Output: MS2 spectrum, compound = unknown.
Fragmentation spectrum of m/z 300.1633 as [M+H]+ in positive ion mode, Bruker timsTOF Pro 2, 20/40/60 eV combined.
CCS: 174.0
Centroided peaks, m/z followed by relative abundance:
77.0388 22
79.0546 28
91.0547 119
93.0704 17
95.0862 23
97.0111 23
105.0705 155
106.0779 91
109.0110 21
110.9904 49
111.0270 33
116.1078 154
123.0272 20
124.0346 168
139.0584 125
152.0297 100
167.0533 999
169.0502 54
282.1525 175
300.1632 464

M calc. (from [M+H]+): 300.1633 - 1.0073 = 299.1560 Da
10 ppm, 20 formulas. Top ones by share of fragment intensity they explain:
C15H25NO3S +1.7 ppm, 98%
C10H20F3N5O2 -3.0 ppm, 54%
C12H23F2NO5 +5.3 ppm, 61%
C8H22FN7O2S +6.9 ppm, 74%
In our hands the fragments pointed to C15H25NO3S: +1.7 ppm, RDBE 4.
MS2 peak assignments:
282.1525 C15H24NO2S+, loss of water (H2O)
167.0533 C9H11OS+, loss of C6H15NO2
152.0297 C8H8OS+, loss of C7H18NO2
139.0584 C8H11S+, loss of C7H15NO3
124.0346 C7H8S+, loss of C8H18NO3
116.1078 C6H14NO+, loss of C9H12O2S
110.9904 C5H3OS+, loss of C10H23NO2
Possible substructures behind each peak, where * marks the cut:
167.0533 *C(=O)c1ccc(C(C)(C)C)s1
139.0584 *c1ccc(C(C)(C)C)s1
110.9904 *C(=O)c1ccc(*)s1
It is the C15H25NO3S compound drawn as CN(CC(C)(CO)CO)C(=O)c1ccc(C(C)(C)C)s1.
